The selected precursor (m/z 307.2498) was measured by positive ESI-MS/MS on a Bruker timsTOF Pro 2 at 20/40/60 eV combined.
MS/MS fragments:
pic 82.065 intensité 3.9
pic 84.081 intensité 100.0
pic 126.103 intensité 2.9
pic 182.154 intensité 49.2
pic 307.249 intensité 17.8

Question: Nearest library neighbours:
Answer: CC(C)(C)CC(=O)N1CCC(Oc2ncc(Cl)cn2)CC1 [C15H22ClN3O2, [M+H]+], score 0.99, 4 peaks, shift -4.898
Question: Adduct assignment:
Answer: [M+H]+
Question: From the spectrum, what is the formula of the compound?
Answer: C17H30N4O
Question: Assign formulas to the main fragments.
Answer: 182.154 C11H20NO+; 84.081 C5H10N+; 82.065 C5H8N+
Question: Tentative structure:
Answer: C1CCCC(C2CCCN2Cc2nnc(C)n2CCC)C1O
